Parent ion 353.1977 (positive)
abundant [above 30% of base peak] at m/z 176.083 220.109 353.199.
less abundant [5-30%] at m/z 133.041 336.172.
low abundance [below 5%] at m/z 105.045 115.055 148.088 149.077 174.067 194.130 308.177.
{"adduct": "[M+H]+", "neutral_mass": "352.1899", "formula": "C20H24N4O2", "smiles": "c1cc(NC(=O)C2(N)Cc3ccccc3C2)c(C)nc1N1CCOCC1", "name": "2-amino-N-[2-methyl-6-(morpholin-4-yl)pyridin-3-yl]-2,3-dihydro-1H-indene-2-carboxamide", "instrument": "Bruker timsTOF Pro 2", "collision_energy": "20/40/60 eV combined", "ccs": "196.1"}
